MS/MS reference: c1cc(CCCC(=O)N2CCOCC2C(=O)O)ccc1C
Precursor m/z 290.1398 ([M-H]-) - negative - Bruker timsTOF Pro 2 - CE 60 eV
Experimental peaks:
105.0710   9 C8H9-, 130.0512   100 C5H8NO3-, 177.0886   33
Ion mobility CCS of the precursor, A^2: 174.1
